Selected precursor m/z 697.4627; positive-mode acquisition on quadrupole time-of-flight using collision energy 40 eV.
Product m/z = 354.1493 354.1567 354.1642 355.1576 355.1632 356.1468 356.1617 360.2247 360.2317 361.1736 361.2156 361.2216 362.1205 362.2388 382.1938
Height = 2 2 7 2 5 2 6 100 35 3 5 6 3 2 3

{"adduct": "[2M+Na]+", "formula": "C18H31N3O3"}
